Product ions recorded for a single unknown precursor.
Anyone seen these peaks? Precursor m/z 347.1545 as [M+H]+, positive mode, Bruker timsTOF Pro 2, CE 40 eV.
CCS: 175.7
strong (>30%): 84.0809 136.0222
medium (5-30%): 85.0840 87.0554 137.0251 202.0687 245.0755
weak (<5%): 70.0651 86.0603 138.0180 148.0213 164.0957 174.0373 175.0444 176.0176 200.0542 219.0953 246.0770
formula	C17H22N4O2S
smiles	CC(=O)NCCNC(=O)N1CCCCC1c1nc2ccccc2s1
name	N-(2-{[2-(1,3-benzothiazol-2-yl)piperidine-1-carbonyl]amino}ethyl)acetamide
